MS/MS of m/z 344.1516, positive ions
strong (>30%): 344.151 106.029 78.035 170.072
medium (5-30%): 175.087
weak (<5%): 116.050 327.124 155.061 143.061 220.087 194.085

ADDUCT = [M+H]+
FORMULA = C20H17N5O
FRAGMENTS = 175.087 C10H11N2O+; 170.072 C10H8N3+; 106.029 C6H4NO+; 78.035 C5H4N+
NAME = 4-{[1-(pyridine-3-carbonyl)pyrrolidin-3-yl]amino}quinoline-3-carbonitrile
SMILES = N#Cc1cnc2ccccc2c1NC1CCN(C(=O)c2cccnc2)C1
INSTRUMENT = Bruker timsTOF Pro 2
COLLISION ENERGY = 20/40/60 eV combined
CCS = 182.5
